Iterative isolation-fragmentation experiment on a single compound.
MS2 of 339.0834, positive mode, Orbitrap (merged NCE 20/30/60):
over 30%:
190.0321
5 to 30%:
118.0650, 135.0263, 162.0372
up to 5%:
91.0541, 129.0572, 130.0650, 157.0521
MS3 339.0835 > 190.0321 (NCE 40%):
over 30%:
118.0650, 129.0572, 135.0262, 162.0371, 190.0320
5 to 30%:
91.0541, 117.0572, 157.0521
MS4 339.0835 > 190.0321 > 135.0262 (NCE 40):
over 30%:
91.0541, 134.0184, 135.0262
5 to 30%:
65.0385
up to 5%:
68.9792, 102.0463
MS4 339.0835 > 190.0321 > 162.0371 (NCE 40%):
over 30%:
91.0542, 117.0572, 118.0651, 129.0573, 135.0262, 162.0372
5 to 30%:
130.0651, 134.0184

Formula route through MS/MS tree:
C15H19N2O3S2+ -(C5H11NO2S)-> C10H8NOS+ -(C2HNO)-> C8H7S+
C15H19N2O3S2+ -(C5H11NO2S)-> C10H8NOS+ -(CO)-> C9H8NS+
- Adduct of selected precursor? [M+H]+
- Anyone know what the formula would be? C15H18N2O3S2
- Assigned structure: Cc1ccc(-c2c[nH]cc2C(=O)N2CCC(S(C)(=O)=O)C2)s1
